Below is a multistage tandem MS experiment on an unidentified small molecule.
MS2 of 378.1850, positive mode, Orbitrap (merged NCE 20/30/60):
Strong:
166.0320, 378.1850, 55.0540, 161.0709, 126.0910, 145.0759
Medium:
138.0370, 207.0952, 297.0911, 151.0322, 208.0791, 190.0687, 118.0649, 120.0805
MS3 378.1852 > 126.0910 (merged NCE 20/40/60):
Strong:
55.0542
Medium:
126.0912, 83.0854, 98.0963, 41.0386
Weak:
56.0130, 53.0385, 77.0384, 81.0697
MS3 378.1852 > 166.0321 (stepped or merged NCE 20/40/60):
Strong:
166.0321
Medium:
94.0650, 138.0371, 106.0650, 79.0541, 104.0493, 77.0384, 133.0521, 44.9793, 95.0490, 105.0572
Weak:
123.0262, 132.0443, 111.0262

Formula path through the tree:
C19H28N3O3S+ -(C12H16N2O2S)-> C7H12NO+
C19H28N3O3S+ -(C11H20N2O2)-> C8H8NOS+
ADDUCT	[M+H]+
FORMULA	C19H27N3O3S
SMILES	CCCCN1N=C(C(=O)N2CCCCCC2)S(=O)(=O)c2ccc(C)cc21
NAME	1-AZEPANYL(1-BUTYL-7-METHYL-4,4-DIOXIDO-1H-4,1,2-BENZOTHIADIAZIN-3-YL)METHANONE
